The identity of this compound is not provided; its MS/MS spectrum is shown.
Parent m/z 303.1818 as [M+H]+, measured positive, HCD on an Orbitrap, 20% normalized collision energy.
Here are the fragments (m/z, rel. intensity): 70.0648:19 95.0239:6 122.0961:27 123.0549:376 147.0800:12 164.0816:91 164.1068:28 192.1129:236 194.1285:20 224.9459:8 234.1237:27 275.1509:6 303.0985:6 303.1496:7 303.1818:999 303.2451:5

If [M+H]+ is correct, the neutral compound is 303.1818 - 1.0073 = 302.1745 Da.
A 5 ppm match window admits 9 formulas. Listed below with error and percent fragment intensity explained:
C16H22N4O2 +0.8 ppm, 99%
C13H23FN4O3 -3.0 ppm, 56%
C11H23ClN8 +3.7 ppm, 53%
C14H27N2O3P -4.7 ppm, 54%
The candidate C16H22N4O2 wins on explained fragment intensity; error +0.8 ppm, RDBE 8.
What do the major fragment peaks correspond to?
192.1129 C10H14N3O+, loss of C6H9NO
164.0816 C8H10N3O+, loss of C8H13NO
123.0549 C6H7N2O+, loss of C10H16N2O
Answer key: 5-ETHYL-4-[1-(1-ETHYL-1H-PYRAZOLE-5-CARBONYL)PYRROLIDIN-2-YL]-3-METHYL-1,2-OXAZOLE (C16H22N4O2); SMILES CCc1onc(C)c1C1CCCN1C(=O)c1ccnn1CC
